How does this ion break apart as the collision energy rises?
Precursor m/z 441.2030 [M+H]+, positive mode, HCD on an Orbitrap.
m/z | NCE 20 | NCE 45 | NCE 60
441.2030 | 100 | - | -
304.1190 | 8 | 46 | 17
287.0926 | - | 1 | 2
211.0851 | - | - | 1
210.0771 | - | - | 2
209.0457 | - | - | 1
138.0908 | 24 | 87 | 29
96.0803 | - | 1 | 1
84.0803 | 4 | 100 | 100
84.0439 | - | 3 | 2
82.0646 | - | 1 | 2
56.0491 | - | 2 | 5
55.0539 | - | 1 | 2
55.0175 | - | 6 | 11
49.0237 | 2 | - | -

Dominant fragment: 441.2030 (C25H25N6O2+) at low energy, 84.0803 (C5H10N+) at high energy.
Question: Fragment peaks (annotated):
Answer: 304.1190 C17H14N5O+; 138.0908 C8H12NO+; 84.0803 C5H10N+; 55.0175 C3H3O+
Question: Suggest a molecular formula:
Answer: C25H24N6O2
Question: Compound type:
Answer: Benzene and substituted derivatives / Diphenylethers
Question: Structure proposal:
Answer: C=CC(=O)N1CCCC(n2nc(-c3ccc(Oc4ccccc4)cc3)c3c(N)ncnc32)C1
Question: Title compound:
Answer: Ibrutinib
